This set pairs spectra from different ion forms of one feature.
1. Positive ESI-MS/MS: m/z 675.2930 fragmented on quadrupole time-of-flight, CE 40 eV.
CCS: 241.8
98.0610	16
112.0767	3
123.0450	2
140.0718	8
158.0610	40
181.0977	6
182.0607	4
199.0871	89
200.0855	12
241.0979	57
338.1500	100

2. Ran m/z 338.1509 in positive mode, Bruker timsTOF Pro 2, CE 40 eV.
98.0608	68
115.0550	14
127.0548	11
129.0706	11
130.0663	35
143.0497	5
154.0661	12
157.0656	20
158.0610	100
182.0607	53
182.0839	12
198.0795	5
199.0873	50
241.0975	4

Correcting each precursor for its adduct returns 337.1429 from 675.2930 as [2M+H]+; 337.1436 from 338.1509 as [M+H]+.
{"formula": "C19H19N3O3", "fragments": "from the [M+H]+ precursor, 199.0873 C12H11N2O+, 182.0839 C12H10N2+, 157.0656 C11H9O+, 115.0550 C9H7+, 98.0608 C5H8NO+", "smiles": "O=C1CCCC(Cc2nc(COc3ccc4ccccc4c3)no2)N1"}
